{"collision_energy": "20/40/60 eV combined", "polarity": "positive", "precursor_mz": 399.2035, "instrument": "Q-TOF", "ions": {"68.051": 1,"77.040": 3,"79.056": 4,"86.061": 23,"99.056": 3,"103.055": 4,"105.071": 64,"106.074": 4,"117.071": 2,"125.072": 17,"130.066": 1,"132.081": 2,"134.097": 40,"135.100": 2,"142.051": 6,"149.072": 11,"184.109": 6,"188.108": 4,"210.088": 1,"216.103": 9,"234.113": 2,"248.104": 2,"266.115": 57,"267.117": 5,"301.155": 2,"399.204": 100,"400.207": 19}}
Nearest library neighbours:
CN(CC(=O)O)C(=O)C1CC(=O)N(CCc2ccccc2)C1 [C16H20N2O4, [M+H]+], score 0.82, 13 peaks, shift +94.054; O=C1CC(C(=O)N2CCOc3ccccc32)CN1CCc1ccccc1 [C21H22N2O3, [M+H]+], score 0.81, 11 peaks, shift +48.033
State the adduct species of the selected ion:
[M+H]+
Determine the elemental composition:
C21H26N4O4
Parent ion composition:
C21H27N4O4+
Groups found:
amide, lactam, alcohol, benzene ring, pyrrolidine
Enter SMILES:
CCc1nnc(C2CC(O)CN2C(=O)C2CC(=O)N(CCc3ccccc3)C2)o1
